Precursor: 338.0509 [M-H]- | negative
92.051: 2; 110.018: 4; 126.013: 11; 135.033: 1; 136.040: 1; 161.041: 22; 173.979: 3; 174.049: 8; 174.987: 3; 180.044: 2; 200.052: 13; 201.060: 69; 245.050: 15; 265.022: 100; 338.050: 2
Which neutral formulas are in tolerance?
C15H14FNO5S (+1.5 ppm), C17H16Cl2FNO (-3.3 ppm), C10H15ClF5N3S (-4.0 ppm), C13H17ClF2NO3P (-6.2 ppm); 98 CHNOPSFCl formulas within 10 ppm
Molecular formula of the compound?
C15H14FNO5S
Formula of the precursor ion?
C15H13FNO5S-
Assign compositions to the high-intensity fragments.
265.022 C12H8FNO3S-; 110.018 C6H3FO-
Which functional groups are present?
carboxylic acid; aniline nitrogen; sulfonamide; benzene ring; aryl fluoride
Structure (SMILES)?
CCOc1cc(S(=O)(=O)Nc2ccc(C(=O)O)cc2)ccc1F
Name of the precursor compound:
4-(3-ethoxy-4-fluorobenzenesulfonamido)benzoic acid
MS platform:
Bruker timsTOF Pro 2
Collision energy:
40 eV
CCS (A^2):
176.9
